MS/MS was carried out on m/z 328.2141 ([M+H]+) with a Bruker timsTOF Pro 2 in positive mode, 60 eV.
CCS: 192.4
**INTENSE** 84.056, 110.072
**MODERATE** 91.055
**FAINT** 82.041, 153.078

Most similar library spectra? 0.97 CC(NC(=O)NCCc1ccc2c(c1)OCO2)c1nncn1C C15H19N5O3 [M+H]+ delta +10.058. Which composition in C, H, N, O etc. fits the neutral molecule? C18H25N5O. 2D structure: CC(NC(=O)NC1CCC(c2ccccc2)CC1)c1nncn1C.
